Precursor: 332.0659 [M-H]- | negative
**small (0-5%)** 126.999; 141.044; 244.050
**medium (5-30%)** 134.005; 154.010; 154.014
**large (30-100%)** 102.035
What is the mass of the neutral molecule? 333.0725
Write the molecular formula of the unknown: C16H10F3N3O2
Give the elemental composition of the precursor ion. C16H9F3N3O2-
SMILES: Cn1nc(C(=O)Nc2ccc(F)c(F)c2F)c2ccccc2c1=O
Instrument: Bruker timsTOF Pro 2
Which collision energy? 60 eV
Collision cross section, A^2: 172.8
